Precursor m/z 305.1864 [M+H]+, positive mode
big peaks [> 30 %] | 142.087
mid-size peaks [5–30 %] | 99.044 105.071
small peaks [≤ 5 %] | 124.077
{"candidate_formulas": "C17H24N2O3 (+1.4 ppm), C15H26F2N2S (+2.1 ppm), C15H29O4P (-4.0 ppm), C15H21FN6 (-6.7 ppm), C15H23F3N2O (+9.5 ppm); 15 CHNOPSFCl formulas within 10 ppm", "formula": "C17H24N2O3", "fragments": "142.087 C7H12NO2+; 124.077 C7H10NO+; 105.071 C8H9+; 99.044 C5H7O2+", "smiles": "Cc1ccccc1CN(C)C(=O)CN1CCCC(C(=O)O)C1", "instrument": "Bruker timsTOF Pro 2", "collision_energy": "40 eV", "ccs": "174.7"}
